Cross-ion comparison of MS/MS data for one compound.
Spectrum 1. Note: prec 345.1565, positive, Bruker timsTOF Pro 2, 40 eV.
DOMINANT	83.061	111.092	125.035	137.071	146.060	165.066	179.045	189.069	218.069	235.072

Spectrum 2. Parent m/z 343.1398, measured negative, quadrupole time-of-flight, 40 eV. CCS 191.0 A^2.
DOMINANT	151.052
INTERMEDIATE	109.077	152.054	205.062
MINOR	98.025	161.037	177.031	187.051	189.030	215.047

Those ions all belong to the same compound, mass 344.1492 from 345.1565 as [M+H]+, 344.1471 from 343.1398 as [M-H]-.
1. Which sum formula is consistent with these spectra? C17H20N4O4
2. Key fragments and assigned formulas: from the [M-H]- precursor, 205.062 C10H9N2O3-, 189.030 C9H5N2O3-, 161.037 C8H5N2O2-, 151.052 C7H7N2O2-, 109.077 C6H9N2-
3. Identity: 3-(3-cyclopentyl-1,2,4-oxadiazol-5-yl)-N-(2-methyl-5-nitrophenyl)propanamide
4. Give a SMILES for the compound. Cc1ccc([N+](=O)[O-])cc1NC(=O)CCc1nc(C2CCCC2)no1
